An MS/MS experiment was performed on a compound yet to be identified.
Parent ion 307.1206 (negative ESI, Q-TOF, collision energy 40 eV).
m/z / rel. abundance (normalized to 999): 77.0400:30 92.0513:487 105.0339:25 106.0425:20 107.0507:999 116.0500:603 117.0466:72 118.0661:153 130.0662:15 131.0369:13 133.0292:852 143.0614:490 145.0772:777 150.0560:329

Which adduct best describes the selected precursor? [M-H]-. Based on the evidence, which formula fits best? C17H16N4O2. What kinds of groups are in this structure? amide, phenol, benzene ring. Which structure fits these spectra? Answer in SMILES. O=C(Cc1ccccc1O)NCc1cn(-c2ccccc2)nn1.
